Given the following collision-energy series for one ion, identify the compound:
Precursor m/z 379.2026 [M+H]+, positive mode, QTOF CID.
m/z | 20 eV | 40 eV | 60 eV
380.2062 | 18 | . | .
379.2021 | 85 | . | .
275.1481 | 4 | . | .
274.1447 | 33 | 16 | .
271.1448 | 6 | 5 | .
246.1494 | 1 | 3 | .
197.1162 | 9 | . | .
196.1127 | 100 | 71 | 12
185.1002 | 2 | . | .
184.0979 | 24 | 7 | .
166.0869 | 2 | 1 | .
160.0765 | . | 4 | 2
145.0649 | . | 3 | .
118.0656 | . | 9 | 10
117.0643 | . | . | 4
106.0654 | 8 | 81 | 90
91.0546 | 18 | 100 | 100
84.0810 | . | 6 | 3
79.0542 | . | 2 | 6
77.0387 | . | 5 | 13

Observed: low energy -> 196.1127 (C14H14N+) base peak; high energy -> 91.0546 (C7H7+) base peak.
Fragments	274.1447 C16H20NO3+, 196.1127 C14H14N+, 184.0979 C9H14NO3+, 118.0656 C8H8N+, 106.0654 C7H8N+, 91.0546 C7H7+, 77.0387 C6H5+
Formula	C23H26N2O3
Smiles	O=C(C1CC(=O)N(c2ccccc2)C1)N1CCC(OCc2ccccc2)CC1
Name	4-[4-(benzyloxy)piperidine-1-carbonyl]-1-phenylpyrrolidin-2-one
